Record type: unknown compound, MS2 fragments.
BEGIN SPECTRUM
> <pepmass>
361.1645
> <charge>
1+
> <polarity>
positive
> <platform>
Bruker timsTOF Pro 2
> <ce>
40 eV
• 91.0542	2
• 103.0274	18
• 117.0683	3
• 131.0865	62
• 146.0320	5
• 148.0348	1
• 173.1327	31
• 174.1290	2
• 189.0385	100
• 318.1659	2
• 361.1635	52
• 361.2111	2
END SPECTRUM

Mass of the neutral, [M+Na]+ basis: 361.1645 - 22.9892 = 338.1753 Da
Taking C19H22N4O2 from the 37 candidates at 10 ppm (+3.0 ppm error, RDBE 11).
Explaining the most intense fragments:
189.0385 C6H6N4NaO2+, loss of C13H16
173.1327 C13H17+, loss of C6H5N4NaO2
146.0320 C5H5N3NaO+, loss of C14H17NO
131.0865 C10H11+, loss of C9H11N4NaO2
103.0274 C4H4N2Na+, loss of C15H18N2O2
All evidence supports C19H22N4O2 with the connectivity CC(C)c1ccc2c(c1)C(NC(=O)c1nccnc1C(N)=O)CCC2.
